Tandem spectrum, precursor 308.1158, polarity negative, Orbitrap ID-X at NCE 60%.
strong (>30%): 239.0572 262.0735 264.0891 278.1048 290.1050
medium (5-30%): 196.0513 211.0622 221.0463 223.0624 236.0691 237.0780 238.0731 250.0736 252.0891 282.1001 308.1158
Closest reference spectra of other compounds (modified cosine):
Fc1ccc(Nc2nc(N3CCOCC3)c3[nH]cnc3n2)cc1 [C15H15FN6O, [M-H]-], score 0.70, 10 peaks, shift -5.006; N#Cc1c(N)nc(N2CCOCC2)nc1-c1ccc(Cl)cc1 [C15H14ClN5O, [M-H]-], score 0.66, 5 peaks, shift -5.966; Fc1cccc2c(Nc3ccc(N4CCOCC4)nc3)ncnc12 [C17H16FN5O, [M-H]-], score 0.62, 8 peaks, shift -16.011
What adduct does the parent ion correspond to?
[M-H]-
What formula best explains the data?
C16H15N5O2
Fragment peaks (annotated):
278.1048 C15H12N5O-; 264.0891 C14H10N5O-; 262.0735 C14H8N5O-
Key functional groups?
benzene ring; morpholine; pyrimidine
Structure, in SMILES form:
O=c1nc(-c2ccccc2)[nH]c2nc(N3CCOCC3)ncc12
